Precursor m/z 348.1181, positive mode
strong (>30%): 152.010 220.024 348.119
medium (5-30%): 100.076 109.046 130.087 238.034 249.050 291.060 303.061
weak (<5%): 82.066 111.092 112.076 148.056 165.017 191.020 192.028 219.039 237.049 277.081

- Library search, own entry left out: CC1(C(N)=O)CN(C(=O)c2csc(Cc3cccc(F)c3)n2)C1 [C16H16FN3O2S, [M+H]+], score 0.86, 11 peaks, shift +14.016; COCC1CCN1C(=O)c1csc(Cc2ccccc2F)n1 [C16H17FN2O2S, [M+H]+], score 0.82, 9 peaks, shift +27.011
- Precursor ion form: [M+H]+
- Which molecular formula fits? C17H18FN3O2S
- Which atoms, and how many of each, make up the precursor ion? C17H19FN3O2S+
- Any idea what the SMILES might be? CCNC(=O)C1CN(C(=O)c2csc(Cc3cccc(F)c3)n2)C1
- MS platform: Bruker timsTOF Pro 2
- Which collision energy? 20/40/60 eV combined
- CCS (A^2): 182.9
